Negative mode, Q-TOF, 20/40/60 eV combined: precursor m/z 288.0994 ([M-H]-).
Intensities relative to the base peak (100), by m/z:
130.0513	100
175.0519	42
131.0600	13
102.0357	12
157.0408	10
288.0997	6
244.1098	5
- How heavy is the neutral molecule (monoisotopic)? 289.1063
- Give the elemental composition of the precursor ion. C14H14N3O4-
- Fragment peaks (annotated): 244.1098 C13H14N3O2-; 157.0408 C9H5N2O-; 131.0600 C8H7N2-; 130.0513 C5H8NO3-; 102.0357 C7H4N-
- What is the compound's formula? C14H15N3O4
- Double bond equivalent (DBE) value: 9
- Structural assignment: O=C(O)C1COCCN1C(=O)Cc1cnn2ccccc12
